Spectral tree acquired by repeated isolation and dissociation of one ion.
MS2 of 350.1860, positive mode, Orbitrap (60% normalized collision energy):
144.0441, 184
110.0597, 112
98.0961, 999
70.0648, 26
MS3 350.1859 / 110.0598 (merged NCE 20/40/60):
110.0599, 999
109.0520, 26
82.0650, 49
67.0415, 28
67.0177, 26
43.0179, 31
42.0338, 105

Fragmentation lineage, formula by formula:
C21H24N3O2+, minus C15H16N2O gives C6H8NO+
ADDUCT: [M+H]+
FORMULA: C21H23N3O2
SMILES: Cc1cc(OCC2CCN(C(=O)c3cc4ccccc4[nH]3)CC2)ccn1
